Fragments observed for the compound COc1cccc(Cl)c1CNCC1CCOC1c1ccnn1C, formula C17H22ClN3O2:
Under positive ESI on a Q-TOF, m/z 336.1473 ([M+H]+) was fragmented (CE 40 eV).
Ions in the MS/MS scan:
155.026  100 = C8H8ClO+; 125.016  77 = C7H6Cl+; 127.031  15 = C7H8Cl+; 153.103  11 = C8H13N2O+
91.055  7 = C7H7+; 89.040  3 = C7H5+; 153.022  3; 99.000  2 = C5H4Cl+
119.050  2 = C8H7O+
